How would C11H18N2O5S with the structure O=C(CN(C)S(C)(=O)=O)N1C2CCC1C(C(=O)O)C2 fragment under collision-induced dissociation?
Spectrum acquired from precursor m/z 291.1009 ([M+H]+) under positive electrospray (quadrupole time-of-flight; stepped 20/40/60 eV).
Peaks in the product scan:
{107.0497, 0.10}  {122.0275, 1.00}  {124.0763, 0.14}  {127.0632, 0.11}  {142.0867, 0.12}  {167.0491, 0.06}
{194.1055, 0.15}  {202.0539, 0.05}  {213.1238, 0.05}  {248.0594, 0.11}  {273.0908, 0.21}  {291.1016, 0.45}
Ion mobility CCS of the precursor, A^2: 160.0
